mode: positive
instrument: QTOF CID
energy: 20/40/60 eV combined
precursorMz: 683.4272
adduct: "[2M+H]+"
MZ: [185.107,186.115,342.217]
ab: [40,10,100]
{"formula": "C20H27N3O2", "fragments": "342.217 C20H28N3O2+; 185.107 C12H13N2+", "smiles": "Cc1cc(C)n(-c2ccc(CN3C(C)CCC(C(=O)O)C3C)cc2)n1"}
